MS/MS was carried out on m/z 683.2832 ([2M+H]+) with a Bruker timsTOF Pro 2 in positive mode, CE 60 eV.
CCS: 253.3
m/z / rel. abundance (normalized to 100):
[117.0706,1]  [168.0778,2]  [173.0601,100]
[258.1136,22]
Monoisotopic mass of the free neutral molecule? 341.1376. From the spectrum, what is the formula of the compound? C18H19N3O4. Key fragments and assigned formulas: 258.1136 C15H16NO3+; 173.0601 C11H9O2+. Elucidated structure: Cc1nnc(C2COCCN2C(=O)c2cc3cc(C)c(C)cc3o2)o1.
